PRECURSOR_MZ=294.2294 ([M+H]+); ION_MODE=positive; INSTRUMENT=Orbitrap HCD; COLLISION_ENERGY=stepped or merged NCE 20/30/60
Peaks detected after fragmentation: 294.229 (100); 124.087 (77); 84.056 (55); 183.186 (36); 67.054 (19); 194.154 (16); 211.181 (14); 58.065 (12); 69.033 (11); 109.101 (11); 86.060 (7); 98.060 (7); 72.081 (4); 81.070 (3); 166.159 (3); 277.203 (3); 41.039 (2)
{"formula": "C15H27N5O", "smiles": "CC(C)(C(=O)NCC1CCC(CN)CC1)n1ccc(N)n1"}
